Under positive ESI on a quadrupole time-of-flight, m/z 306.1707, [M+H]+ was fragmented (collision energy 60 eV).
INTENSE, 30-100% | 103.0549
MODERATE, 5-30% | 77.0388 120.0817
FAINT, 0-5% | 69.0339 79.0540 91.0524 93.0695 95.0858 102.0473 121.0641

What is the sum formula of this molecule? C17H23NO4. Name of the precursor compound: 2-phenyl-2-{[2-(propan-2-yl)oxolan-3-yl]formamido}propanoic acid. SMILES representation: CC(C)C1OCCC1C(=O)NC(C)(C(=O)O)c1ccccc1.
